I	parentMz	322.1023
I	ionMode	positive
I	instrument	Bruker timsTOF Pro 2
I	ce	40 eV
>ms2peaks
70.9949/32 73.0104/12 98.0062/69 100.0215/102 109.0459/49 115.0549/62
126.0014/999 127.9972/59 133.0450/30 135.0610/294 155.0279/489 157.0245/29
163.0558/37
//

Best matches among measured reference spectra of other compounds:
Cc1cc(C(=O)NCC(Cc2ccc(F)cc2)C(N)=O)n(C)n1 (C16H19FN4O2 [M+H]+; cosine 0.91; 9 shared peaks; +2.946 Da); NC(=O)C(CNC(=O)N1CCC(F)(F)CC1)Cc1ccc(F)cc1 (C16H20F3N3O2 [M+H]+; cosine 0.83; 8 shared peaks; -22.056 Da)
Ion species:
[M+H]+
Candidate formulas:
C15H16FN3O2S (+0.9 ppm), C9H22Cl2FN5S (-2.1 ppm), C12H20ClF4NS (+2.8 ppm); 61 CHNOPSFCl formulas within 10 ppm
Elemental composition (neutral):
C15H16FN3O2S
Enter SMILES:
Cc1ncsc1C(=O)NCC(Cc1ccc(F)cc1)C(N)=O
